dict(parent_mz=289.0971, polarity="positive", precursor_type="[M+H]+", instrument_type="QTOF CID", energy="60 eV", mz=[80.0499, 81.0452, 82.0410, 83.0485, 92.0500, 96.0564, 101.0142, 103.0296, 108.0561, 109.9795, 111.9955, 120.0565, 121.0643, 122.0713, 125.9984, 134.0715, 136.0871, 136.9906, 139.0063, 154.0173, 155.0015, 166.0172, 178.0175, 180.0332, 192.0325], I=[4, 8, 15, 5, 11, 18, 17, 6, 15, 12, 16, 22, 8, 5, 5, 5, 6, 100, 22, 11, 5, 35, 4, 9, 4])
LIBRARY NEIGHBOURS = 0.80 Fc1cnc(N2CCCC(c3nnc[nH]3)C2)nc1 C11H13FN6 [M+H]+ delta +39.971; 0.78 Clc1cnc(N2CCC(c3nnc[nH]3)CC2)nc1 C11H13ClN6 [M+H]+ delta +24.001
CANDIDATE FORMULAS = C13H13ClN6 (+2.8 ppm), C16H17O3P (-5.9 ppm), C10H17ClN6S (-8.9 ppm); 48 CHNOPSFCl formulas within 10 ppm
FORMULA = C13H13ClN6
FRAGMENTS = 166.0172 C7H5ClN3+, 136.9906 C6H2ClN2+, 120.0565 C6H6N3+
SMILES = N#Cc1nc(N2CCCC(c3nnc[nH]3)C2)ccc1Cl
NAME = 3-chloro-6-[3-(4H-1,2,4-triazol-3-yl)piperidin-1-yl]pyridine-2-carbonitrile
